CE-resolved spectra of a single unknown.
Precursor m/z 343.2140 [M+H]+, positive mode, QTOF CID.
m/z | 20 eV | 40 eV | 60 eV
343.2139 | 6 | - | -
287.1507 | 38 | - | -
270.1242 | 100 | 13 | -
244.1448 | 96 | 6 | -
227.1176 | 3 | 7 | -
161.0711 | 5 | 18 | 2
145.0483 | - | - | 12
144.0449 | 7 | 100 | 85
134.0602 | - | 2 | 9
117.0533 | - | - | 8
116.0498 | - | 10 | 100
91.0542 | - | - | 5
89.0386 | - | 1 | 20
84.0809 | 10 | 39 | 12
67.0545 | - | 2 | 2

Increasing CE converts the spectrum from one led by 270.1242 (C15H16N3O2+) to one led by 116.0498 (C8H6N+).
Fragment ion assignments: 287.1507 C15H19N4O2+; 270.1242 C15H16N3O2+; 244.1448 C14H18N3O+; 161.0711 C9H9N2O+; 144.0449 C9H6NO+; 116.0498 C8H6N+; 89.0386 C7H5+; 84.0809 C5H10N+
Top-ranked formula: C19H26N4O2
Compound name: N-tert-butyl-4-[3-(cyanomethyl)benzamido]piperidine-1-carboxamide
Connectivity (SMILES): N(C(=O)c1cccc(CC#N)c1)C1CCN(C(=O)NC(C)(C)C)CC1
